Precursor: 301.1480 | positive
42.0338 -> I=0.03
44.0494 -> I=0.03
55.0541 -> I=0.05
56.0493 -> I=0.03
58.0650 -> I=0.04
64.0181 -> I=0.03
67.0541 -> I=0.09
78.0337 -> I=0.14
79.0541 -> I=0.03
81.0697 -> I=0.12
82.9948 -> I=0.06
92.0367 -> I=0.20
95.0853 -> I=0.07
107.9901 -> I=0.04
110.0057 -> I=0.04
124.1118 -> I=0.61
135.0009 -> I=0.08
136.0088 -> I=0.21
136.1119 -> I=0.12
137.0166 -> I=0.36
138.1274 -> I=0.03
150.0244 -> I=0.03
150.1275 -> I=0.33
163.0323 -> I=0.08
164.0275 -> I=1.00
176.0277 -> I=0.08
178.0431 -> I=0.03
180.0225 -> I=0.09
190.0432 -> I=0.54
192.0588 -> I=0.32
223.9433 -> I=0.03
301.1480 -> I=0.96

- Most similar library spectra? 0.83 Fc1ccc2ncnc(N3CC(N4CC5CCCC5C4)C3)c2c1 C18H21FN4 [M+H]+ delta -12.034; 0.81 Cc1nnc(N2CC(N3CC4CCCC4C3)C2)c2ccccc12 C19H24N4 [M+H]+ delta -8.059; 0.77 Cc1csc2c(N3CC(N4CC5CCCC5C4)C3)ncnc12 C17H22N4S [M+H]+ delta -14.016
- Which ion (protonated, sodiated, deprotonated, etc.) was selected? [M+H]+
- Neutral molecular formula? C16H20N4S
- The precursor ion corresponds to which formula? C16H21N4S+
- Exercise: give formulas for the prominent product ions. 192.0588 C9H10N3S+, 190.0432 C9H8N3S+, 164.0275 C7H6N3S+, 150.1275 C10H16N+, 137.0166 C6H5N2S+, 136.0088 C6H4N2S+, 124.1118 C8H14N+, 78.0337 C5H4N+
- Which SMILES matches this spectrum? c1cc2sc(N3CC(N4CC5CCCC5C4)C3)nc2cn1
- State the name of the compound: 3-{octahydrocyclopenta[c]pyrrol-2-yl}-1-{[1,3]thiazolo[4,5-c]pyridin-2-yl}azetidine
- Which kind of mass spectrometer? Orbitrap ID-X, MSn scans merged into one pseudo-MS2
- CE: NCE 20/40/45/60 merged
